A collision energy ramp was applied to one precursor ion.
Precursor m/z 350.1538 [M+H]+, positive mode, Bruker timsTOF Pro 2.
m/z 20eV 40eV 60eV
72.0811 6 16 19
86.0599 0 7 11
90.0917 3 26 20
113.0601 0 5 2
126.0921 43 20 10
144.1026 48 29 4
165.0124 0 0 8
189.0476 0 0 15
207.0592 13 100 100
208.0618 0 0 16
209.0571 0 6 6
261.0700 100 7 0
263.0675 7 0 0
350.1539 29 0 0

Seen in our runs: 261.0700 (C13H13N2O2S+) tops the low-energy scan, 207.0592 (C10H11N2OS+) tops the high-energy scan.
Product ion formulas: 261.0700 C13H13N2O2S+; 207.0592 C10H11N2OS+; 189.0476 C10H9N2S+; 144.1026 C7H14NO2+; 126.0921 C7H12NO+; 90.0917 C4H12NO+; 86.0599 C4H8NO+; 72.0811 C4H10N+
What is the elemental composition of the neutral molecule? C17H23N3O3S
Structure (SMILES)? CC(CO)N(C)C(=O)CCn1cnc2sc3c(c2c1=O)CCCC3
